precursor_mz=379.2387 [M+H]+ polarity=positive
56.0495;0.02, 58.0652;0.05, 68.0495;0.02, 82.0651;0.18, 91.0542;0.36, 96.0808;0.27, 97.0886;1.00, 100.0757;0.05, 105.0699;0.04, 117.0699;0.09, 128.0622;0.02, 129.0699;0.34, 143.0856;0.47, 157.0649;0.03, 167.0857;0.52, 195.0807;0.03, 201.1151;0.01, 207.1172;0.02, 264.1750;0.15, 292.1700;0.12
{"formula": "C24H30N2O2", "fragments": "167.0857 C13H11+; 97.0886 C6H11N+; 96.0808 C6H10N+; 91.0542 C7H7+; 82.0651 C5H8N+", "smiles": "CCN1CC(CCN2CCOCC2)C(c2ccccc2)(c2ccccc2)C1=O", "name": "doxapram", "instrument": "Orbitrap ID-X", "collision_energy": "NCE 45%"}
